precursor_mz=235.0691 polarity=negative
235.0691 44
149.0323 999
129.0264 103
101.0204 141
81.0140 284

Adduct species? [M-H]-
Q: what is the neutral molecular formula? C9H11F3N2O2
Write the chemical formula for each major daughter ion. 149.0323 C5H4F3N2-; 129.0264 C5H3F2N2-
Enter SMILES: Cc1cc(C(F)(F)F)nn1CC(C)C(=O)O
Instrument: Orbitrap ID-X
Which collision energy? stepped or merged NCE 20/30/60
